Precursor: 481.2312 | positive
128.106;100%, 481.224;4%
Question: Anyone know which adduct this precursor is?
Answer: [M+H]+
Question: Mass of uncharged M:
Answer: 480.2234
Question: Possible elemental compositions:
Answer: C23H28N8O4 (+1.2 ppm), C28H30F6 (-2.6 ppm), C24H36ClF3O4 (-3.1 ppm), C33H33ClO (+4.0 ppm), C17H39Cl2FN6O2S (+4.8 ppm); 112 CHNOPSFCl formulas within 5 ppm
Question: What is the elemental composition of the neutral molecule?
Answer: C23H28N8O4
Question: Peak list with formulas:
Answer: 128.106 C7H14NO+
Question: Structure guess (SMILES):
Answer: N(C(=O)c1cnc(N)nc1)=c1nc2c(OC)c(OCCCN3CCOCC3)ccc2c2n1CCN2
Question: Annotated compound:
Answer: Copanlisib
Question: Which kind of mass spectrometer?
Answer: Orbitrap ID-X
Question: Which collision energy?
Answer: NCE 20
